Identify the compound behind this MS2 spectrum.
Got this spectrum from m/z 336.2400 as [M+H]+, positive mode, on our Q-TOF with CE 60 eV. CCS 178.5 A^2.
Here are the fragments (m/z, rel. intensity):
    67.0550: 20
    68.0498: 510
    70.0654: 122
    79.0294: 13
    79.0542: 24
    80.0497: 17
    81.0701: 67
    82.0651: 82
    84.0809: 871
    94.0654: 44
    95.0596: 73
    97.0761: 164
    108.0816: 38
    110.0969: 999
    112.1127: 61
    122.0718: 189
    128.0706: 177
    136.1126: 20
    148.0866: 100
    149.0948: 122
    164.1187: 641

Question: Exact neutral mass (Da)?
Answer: 335.2321
Question: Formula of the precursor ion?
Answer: C17H30N5O2+
Question: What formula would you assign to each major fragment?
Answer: 164.1187 C9H14N3+, 110.0969 C7H12N+, 84.0809 C5H10N+
Question: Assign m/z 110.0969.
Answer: C7H12N+
Question: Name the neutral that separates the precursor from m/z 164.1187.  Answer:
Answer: C8H16N2O2
Question: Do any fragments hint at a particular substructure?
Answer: 84.0809 = tetrahydropyridinium (piperidine type)
Question: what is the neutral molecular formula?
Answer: C17H29N5O2
Question: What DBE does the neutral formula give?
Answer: 6
Question: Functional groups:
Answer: secondary amine, carbamate, piperidine
Question: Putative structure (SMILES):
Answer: CCOC(=O)N1CCC(NC2CCCn3nc(C(C)C)nc32)CC1
